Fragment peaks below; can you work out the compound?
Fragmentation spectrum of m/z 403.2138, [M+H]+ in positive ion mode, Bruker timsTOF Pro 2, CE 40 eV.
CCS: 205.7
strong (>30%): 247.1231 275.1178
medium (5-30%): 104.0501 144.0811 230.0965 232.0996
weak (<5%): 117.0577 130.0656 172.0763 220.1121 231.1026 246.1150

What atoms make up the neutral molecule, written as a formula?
C24H26N4O2
Which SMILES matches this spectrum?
Cc1ccc(-c2nn(-c3ccccc3)cc2C(=O)N2CCC(C(N)=O)CC2)c(C)c1
Identified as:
1-[3-(2,4-dimethylphenyl)-1-phenyl-1H-pyrazole-4-carbonyl]piperidine-4-carboxamide
